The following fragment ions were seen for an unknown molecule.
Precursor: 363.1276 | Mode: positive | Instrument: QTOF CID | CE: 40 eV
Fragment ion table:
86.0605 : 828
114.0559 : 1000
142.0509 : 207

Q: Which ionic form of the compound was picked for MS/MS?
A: [M+H]+
Q: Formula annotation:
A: C14H17F3N4O4
Q: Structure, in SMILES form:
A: Cc1noc(C2(C(F)(F)F)CCN(C(=O)CN3CCOCC3=O)C2)n1
